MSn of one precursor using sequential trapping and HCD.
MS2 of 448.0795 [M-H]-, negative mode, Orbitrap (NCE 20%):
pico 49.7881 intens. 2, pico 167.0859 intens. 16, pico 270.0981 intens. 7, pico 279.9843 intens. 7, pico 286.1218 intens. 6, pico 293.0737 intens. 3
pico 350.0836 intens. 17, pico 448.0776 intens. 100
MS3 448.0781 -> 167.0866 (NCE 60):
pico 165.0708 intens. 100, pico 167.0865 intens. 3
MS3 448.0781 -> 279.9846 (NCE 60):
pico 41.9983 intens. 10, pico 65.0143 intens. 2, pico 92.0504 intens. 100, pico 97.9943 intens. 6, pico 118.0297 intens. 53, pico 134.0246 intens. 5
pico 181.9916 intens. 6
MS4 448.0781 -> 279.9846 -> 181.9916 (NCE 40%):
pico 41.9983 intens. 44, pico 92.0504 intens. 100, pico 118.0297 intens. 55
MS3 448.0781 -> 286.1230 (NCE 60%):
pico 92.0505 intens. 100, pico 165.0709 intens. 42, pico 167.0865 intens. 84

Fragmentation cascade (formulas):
C23H18N3O3S2- -(C10H7N3O3S2)-> C13H11-
C23H18N3O3S2- -(C13H12)-> C10H6N3O3S2- -(C3H2N2S)-> C7H4NO3S-
C23H18N3O3S2- -(C3H2N2O2S2)-> C20H16NO-
FORMULA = C23H19N3O3S2
SMILES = O=C(Nc1ccc(S(=O)(=O)Nc2nccs2)cc1)C(c1ccccc1)c1ccccc1
